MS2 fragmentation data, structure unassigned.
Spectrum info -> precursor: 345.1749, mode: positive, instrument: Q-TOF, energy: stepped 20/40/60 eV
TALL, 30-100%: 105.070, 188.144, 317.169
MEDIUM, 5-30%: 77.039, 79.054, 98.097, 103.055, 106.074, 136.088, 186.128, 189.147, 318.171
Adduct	[M+H]+
Formula	C18H24N4OS
Smiles	C1CN(CCc2ccccc2)CCC1NC(=O)c1snnc1CC
